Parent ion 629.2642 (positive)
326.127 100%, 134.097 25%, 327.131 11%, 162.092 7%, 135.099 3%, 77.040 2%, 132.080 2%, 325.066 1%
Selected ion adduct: [2M+Na]+
Which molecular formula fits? C19H17N3O
Rings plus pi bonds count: 13
Title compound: 1-{2-[methyl(phenyl)amino]ethyl}-4-oxo-1,4-dihydroquinoline-3-carbonitrile
Report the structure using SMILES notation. CN(CCn1cc(C#N)c(=O)c2ccccc21)c1ccccc1
Instrument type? Bruker timsTOF Pro 2
CE: 40 eV
Collision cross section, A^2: 254.4
